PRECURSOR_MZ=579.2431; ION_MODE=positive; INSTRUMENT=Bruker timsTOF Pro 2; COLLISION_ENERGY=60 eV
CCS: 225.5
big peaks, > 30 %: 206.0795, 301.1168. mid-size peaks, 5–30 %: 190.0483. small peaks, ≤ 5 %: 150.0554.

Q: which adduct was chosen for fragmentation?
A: [2M+Na]+
Q: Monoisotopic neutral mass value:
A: 278.1267
Q: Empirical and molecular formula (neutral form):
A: C14H18N2O4
Q: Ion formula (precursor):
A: C28H36N4NaO8+
Q: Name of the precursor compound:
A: 1-[3-(2-oxo-1,2-dihydropyridin-1-yl)propanoyl]piperidine-3-carboxylic acid
Q: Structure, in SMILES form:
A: C1C(C(=O)O)CCCN1C(=O)CCn1ccccc1=O
